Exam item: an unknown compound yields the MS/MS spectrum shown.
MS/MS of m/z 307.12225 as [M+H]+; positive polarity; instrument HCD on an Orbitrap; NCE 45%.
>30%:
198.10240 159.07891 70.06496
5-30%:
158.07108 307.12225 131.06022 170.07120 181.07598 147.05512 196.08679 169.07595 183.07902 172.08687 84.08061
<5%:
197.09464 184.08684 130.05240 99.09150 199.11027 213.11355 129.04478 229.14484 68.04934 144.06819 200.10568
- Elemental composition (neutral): C14H18N4O2S
- Give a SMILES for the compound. CN(C1CCN(c2cnc3ccccc3n2)C1)S(C)(=O)=O
